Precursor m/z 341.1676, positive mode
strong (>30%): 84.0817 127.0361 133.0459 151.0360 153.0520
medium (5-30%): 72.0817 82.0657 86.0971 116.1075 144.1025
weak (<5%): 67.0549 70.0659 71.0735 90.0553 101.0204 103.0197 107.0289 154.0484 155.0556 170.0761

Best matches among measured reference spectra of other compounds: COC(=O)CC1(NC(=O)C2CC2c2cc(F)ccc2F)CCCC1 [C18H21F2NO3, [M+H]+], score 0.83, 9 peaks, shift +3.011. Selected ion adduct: [M+H]+. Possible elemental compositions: C17H22F2N2O3 (+1.4 ppm), C22H25ClO (+2.7 ppm), C15H19F3N6 (-5.9 ppm); 44 CHNOPSFCl formulas within 10 ppm. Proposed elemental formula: C17H22F2N2O3. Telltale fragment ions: 72.0817 = valine immonium. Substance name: (2S)-N-[2-(2,4-difluorophenyl)cyclopropyl]-2-(2-methoxyacetamido)-3-methylbutanamide. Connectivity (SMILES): COCC(=O)NC(C(=O)NC1CC1c1ccc(F)cc1F)C(C)C. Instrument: Bruker timsTOF Pro 2. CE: 60 eV. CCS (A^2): 183.0.
